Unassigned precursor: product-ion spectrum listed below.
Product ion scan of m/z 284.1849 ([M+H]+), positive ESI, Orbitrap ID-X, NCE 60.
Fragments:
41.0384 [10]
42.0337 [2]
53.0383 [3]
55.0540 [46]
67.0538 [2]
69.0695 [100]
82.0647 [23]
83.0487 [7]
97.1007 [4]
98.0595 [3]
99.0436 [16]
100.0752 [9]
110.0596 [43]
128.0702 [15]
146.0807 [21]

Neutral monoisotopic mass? 283.1784. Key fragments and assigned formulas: 146.0807 C6H12NO3+; 110.0596 C6H8NO+; 82.0647 C5H8N+; 69.0695 C5H9+; 55.0540 C4H7+. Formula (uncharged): C15H25NO4. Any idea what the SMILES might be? O=C(CC1CCCCCC1)N1CCC(O)(C(=O)O)CC1. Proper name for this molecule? 1-(2-cycloheptylacetyl)-4-hydroxypiperidine-4-carboxylic acid.
